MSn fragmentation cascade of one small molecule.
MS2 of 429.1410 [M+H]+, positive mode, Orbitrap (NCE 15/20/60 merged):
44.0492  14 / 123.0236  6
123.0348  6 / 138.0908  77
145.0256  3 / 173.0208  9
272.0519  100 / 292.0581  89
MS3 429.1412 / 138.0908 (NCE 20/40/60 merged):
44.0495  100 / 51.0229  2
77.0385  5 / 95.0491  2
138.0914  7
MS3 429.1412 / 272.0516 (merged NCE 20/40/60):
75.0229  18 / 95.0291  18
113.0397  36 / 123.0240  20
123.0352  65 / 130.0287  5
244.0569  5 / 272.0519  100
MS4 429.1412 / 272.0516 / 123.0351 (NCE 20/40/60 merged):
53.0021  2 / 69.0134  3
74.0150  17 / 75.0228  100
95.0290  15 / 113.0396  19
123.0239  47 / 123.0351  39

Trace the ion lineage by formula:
C23H20F3N2O3+, minus C15H8F3NO2 gives C8H12NO+
C23H20F3N2O3+, minus C8H12FNO gives C15H8F2NO2+
{"formula": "C23H19F3N2O3", "smiles": "O=C(NCCOc1ccccc1)c1ccccc1NC(=O)c1ccccc1C(F)(F)F"}
